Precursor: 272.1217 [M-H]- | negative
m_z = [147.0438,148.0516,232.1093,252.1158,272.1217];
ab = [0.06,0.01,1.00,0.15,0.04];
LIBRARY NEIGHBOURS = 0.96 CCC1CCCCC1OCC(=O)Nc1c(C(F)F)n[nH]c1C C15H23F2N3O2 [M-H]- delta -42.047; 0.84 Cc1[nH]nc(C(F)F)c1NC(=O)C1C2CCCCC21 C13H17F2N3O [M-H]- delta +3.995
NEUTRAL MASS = 273.1289
FORMULA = C12H17F2N3O2
FRAGMENTS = 252.1158 C12H15FN3O2-, 232.1093 C12H14N3O2-, 147.0438 C7H5N3O-
NEUTRAL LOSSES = FH (hydrogen fluoride) to 252.1158
SMILES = Cc1[nH]nc(C(F)F)c1NC(=O)CC1CCOCC1
NAME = N-[3-(difluoromethyl)-5-methyl-1H-pyrazol-4-yl]-2-(oxan-4-yl)acetamide
INSTRUMENT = Orbitrap ID-X
COLLISION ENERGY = 20% (normalized)
